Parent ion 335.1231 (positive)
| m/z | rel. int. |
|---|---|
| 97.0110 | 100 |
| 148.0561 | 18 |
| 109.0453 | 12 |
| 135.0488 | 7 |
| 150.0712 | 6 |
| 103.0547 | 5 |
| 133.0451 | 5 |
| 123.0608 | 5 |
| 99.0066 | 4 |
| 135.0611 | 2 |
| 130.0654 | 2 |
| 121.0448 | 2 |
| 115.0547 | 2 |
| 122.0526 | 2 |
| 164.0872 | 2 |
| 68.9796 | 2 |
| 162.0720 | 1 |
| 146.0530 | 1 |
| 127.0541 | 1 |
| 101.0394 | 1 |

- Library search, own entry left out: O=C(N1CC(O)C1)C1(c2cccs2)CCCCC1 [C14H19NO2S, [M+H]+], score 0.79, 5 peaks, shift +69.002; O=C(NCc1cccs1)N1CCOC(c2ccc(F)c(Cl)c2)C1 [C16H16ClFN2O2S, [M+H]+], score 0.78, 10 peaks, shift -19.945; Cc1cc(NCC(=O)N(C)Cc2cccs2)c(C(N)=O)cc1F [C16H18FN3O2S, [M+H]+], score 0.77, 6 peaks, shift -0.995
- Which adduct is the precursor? [M+H]+
- Exact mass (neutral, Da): 334.1151
- Molecular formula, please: C17H19FN2O2S
- What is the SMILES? O=C(CN1CCOC(c2ccc(F)cc2)C1)NCc1cccs1
- Instrument: Bruker timsTOF Pro 2
- Energy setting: 60 eV
- Collision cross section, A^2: 184.2
